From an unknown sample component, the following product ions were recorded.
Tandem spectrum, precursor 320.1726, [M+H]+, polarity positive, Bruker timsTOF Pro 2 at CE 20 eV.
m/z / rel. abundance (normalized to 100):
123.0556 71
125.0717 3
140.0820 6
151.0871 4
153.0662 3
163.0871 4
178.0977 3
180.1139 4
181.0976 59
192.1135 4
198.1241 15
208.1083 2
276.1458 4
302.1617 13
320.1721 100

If [M+H]+ is correct, the neutral compound is 320.1726 - 1.0073 = 319.1653 Da.
Exam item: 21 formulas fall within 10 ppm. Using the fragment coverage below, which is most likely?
C12H22FN5O4 -0.8 ppm, 93%
C15H21N5O3 +2.8 ppm, 100%
C10H22ClN9O +5.5 ppm, 94%
C9H22N9O2P +6.0 ppm, 100%
C10H19F2N9O -8.6 ppm, 98%
Result: C15H21N5O3 (+2.8 ppm, RDBE 8). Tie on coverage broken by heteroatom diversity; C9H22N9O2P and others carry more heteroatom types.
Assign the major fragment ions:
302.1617 C15H20N5O2+, loss of water (H2O)
198.1241 C9H16N3O2+, loss of C6H6N2O
192.1135 C10H14N3O+, loss of C5H8N2O2
181.0976 C9H13N2O2+, loss of C6H9N3O
180.1139 C9H14N3O+, loss of C6H8N2O2
163.0871 C9H11N2O+, loss of C6H11N3O2
151.0871 C8H11N2O+, loss of C7H11N3O2
140.0820 C6H10N3O+, loss of C9H12N2O2
123.0556 C6H7N2O+, loss of C9H15N3O2
The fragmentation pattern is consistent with CCn1cc(OC2COCC2NC(=O)c2n[nH]c(C)c2C)cn1, formula C15H21N5O3.
